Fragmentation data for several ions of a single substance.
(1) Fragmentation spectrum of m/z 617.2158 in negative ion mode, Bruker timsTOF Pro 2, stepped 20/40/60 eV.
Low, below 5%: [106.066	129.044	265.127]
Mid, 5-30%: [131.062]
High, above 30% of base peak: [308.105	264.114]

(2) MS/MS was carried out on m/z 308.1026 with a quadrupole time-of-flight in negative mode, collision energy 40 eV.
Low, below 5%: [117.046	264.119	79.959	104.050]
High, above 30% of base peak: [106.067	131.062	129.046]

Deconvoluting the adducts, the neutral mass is 309.1115 from 617.2158 as [2M-H]-, 309.1099 from 308.1026 as [M-H]-.
{"formula": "C17H15N3O3", "fragments": "from the [2M-H]- precursor, 308.105 C17H14N3O3-; 264.114 C16H14N3O-; 131.062 C8H7N2-; 106.066 C7H8N-", "smiles": "Cc1cc(NC(=O)Cc2c[nH]c3ncccc23)ccc1C(=O)O"}
